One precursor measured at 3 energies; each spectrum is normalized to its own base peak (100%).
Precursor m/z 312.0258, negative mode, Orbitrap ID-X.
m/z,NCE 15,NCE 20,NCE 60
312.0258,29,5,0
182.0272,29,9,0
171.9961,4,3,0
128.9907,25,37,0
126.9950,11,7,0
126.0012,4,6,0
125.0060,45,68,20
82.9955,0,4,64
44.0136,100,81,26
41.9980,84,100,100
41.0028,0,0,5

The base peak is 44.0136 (CH2NO-) when the collision energy is low and 41.9980 (CNO-) when it is high.
ADDUCT: [M-H]-
FRAGMENTS: 182.0272 C8H8NO2S-; 128.9907 C6H3ClF-; 125.0060 C6H5OS-; 82.9955 C4H3S-; 44.0136 CH2NO-; 41.9980 CNO-
FORMULA: C14H13ClFNO2S
SMILES: O=C(NCCC(O)c1cccs1)c1c(F)cccc1Cl
